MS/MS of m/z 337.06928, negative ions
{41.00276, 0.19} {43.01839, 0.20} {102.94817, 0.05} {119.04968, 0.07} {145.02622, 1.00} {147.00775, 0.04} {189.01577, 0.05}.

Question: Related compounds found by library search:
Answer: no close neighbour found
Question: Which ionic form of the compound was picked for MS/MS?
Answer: [M-H]-
Question: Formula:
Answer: C17H13F3O4
Question: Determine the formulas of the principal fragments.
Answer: 119.04968 C8H7O-; 43.01839 C2H3O-; 41.00276 C2HO-
Question: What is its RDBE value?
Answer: 10
Question: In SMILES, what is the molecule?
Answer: CC(OC(=O)c1ccccc1C(=O)O)c1ccccc1C(F)(F)F
Question: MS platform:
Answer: Orbitrap ID-X
Question: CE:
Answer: NCE 60
